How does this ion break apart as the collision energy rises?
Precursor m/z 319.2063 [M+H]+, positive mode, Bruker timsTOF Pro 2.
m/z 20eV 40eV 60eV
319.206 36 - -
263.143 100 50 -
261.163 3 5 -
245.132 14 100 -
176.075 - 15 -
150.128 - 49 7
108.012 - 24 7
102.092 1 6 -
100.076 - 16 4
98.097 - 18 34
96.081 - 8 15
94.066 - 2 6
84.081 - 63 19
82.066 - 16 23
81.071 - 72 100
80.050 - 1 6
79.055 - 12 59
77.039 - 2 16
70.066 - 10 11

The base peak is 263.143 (C11H23N2O3S+) when the collision energy is low and 81.071 (C6H9+) when it is high.
{"fragments": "263.143 C11H23N2O3S+, 245.132 C11H21N2O2S+, 176.075 C7H14NO2S+, 150.128 C10H16N+, 108.012 C2H6NO2S+, 100.076 C5H10NO+, 98.097 C6H12N+, 96.081 C6H10N+", "formula": "C15H30N2O3S", "name": "N-(2-{[(2,2,5,5-tetramethyloxolan-3-yl)amino]methyl}cyclopentyl)methanesulfonamide", "smiles": "C(NC1CC(C)(C)OC1(C)C)C1CCCC1NS(C)(=O)=O"}
